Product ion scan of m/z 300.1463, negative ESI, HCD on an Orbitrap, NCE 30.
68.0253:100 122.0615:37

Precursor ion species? [M-H]-. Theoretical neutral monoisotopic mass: 301.1539. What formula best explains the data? C15H19N5O2. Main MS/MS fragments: 122.0615 C7H8NO-, 68.0253 C2H2N3-. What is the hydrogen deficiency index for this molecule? 9. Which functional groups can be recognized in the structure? methoxy; urea; benzene ring; pyrrolidine. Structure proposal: COc1cccc(NC(=O)N2CCCC2Cn2cncn2)c1.
